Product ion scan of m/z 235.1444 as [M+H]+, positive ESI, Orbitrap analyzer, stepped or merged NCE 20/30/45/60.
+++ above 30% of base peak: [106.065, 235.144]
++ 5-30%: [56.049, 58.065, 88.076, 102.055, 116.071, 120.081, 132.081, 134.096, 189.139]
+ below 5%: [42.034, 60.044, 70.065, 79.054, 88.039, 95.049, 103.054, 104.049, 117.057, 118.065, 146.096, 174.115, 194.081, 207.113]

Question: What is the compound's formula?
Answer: C13H18N2O2
Question: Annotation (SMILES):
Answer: O=C(O)CN1CCCN(c2ccccc2)CC1
